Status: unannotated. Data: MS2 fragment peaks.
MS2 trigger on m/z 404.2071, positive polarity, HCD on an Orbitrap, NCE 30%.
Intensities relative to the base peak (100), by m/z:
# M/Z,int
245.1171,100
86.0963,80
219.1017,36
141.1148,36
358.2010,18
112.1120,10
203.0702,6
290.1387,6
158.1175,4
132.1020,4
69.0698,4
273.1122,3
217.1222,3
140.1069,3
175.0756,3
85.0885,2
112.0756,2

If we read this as [M+H]+, the neutral should be 404.2071 - 1.0073 = 403.1998 Da.
We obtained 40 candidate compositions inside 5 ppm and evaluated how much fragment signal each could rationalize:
C13H31FN5O6P +0.6 ppm, 98%
C22H29NO6 +0.8 ppm, 100%
C12H27F2N7O6 +1.8 ppm, 97%
The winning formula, C22H29NO6, shows a +0.8 ppm deviation and RDBE 9.
Breaking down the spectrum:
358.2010 C21H28NO4+, loss of formic acid (or H2O + CO) (CH2O2)
290.1387 C16H20NO4+, loss of C6H10O2
245.1171 C15H17O3+, loss of C7H13NO3
219.1017 C13H15O3+, loss of C9H15NO3
203.0702 C12H11O3+, loss of C10H19NO3
158.1175 C8H16NO2+, loss of C14H14O4
141.1148 C8H15NO+, loss of C14H15O5
112.1120 C7H14N+, loss of C15H16O6
86.0963 C5H12N+, loss of C17H18O6; leucine/isoleucine immonium
Give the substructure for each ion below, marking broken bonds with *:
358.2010 *C(NC(=O)C(C)Oc1ccc2c(CCC)cc(=O)oc2c1C)C(C)CC
290.1387 *NC(=O)C(C)Oc1ccc2c(CCC)cc(=O)oc2c1C
245.1171 *C(C)Oc1ccc2c(CCC)cc(=O)oc2c1C
219.1017 *Oc1ccc2c(CCC)cc(=O)oc2c1C
What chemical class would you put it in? Organic acids and derivatives / Carboxylic acids and derivatives
The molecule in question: EiM07-16925 (C22H29NO6), SMILES C(=O)(O)C(NC(=O)C(C)Oc1ccc2c(CCC)cc(=O)oc2c1C)C(C)CC.
